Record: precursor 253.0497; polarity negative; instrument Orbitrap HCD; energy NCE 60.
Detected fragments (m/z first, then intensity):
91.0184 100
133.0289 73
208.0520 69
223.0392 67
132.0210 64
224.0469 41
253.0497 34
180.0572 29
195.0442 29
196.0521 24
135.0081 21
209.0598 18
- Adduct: [M-H]-
- Formula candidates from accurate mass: C10H10F4O3 (+1.5 ppm), C9H19O2PS2 (+2.2 ppm), C6H9F3N6S (+3.3 ppm), C15H10O4 (-3.7 ppm), C7H12ClFN4O3 (-4.8 ppm); 17 CHNOPSFCl formulas within 5 ppm
- Formula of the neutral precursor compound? C15H10O4
- Product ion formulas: 209.0598 C14H9O2-, 208.0520 C14H8O2-, 133.0289 C8H5O2-, 132.0210 C8H4O2-, 91.0184 C6H3O-
- Rings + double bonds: 11
- 2D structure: O=c1c(-c2ccc(O)cc2)coc2cc(O)ccc12
- Annotated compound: daidzein
